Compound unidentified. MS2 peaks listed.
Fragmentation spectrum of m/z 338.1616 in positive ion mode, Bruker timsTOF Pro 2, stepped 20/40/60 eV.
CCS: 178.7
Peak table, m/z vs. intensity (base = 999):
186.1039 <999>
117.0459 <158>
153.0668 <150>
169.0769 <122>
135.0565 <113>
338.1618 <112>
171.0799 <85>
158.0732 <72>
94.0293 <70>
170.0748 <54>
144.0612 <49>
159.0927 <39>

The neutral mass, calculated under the [M+H]+ assumption, is 338.1616 - 1.0073 = 337.1543 Da.
Searched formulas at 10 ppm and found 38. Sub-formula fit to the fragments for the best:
C18H19N5O2 +1.3 ppm, 97%
C15H20FN5O3 -2.1 ppm, 97%
C13H20ClN9 +3.9 ppm, 97%
C15H23N5O2S -8.7 ppm, 100%
Same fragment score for C18H19N5O2 and C15H23N5O2S; reported formula C18H19N5O2 (error +1.3 ppm, RDBE 12).
Fragment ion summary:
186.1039 C11H12N3+, loss of C7H8N2O2
169.0769 C11H9N2+, loss of C7H11N3O2
153.0668 C7H9N2O2+, loss of C11H11N3
135.0565 C7H7N2O+, loss of C11H13N3O
117.0459 C7H5N2+, loss of C11H15N3O2
Which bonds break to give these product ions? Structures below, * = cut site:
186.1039 *C1CCN(c2nccc(C)c2C#N)C1
153.0668 *Oc1ccnc(C(=O)NC)c1
135.0565 *c1ccnc(C(=O)NC)c1
117.0459 *c1nccc(C)c1C#N
Our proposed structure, CNC(=O)c1cc(OC2CCN(c3nccc(C)c3C#N)C2)ccn1, matches the formula C18H19N5O2.
